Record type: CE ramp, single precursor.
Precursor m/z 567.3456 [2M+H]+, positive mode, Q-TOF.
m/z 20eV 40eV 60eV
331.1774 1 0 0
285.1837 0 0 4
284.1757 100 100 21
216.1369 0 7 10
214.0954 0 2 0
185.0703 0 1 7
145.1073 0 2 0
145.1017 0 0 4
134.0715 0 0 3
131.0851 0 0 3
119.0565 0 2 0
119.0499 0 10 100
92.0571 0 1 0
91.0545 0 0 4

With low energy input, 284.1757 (C17H22N3O+) is the prominent product ion; with high energy input, 119.0499 (C8H7O+) is.
Q: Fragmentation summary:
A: 284.1757 C17H22N3O+, 216.1369 C14H18NO+, 119.0499 C8H7O+
Q: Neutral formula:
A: C17H21N3O
Q: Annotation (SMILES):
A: CC(C)C1CCN1C(=O)c1cccc(Cn2ccnc2)c1
